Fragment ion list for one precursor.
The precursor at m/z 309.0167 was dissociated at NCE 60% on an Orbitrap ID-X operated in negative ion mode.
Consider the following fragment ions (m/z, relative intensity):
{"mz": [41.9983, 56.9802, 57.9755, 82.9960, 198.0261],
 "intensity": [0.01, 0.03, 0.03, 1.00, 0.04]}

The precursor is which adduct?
[M-H]-
Formula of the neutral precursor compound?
C16H10N2OS2
SMILES:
O=C(Nc1nc2c(ccc3ccccc32)s1)c1cccs1
